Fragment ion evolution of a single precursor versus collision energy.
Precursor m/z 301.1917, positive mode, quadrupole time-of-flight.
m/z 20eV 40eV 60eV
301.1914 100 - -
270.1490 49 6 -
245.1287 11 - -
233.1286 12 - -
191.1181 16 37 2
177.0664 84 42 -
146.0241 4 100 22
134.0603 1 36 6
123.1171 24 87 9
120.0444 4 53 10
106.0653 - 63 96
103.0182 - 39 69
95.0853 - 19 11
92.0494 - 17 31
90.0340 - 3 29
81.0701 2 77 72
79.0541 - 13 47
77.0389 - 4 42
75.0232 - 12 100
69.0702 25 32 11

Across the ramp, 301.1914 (C18H25N2O2+) is the base peak at the low end and 75.0232 (C6H3+) at the high end.
1. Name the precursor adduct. [M+H]+
2. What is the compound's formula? C18H24N2O2
3. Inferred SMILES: CNC(=O)c1cccc(NC(=O)C2C(C=C(C)C)C2(C)C)c1
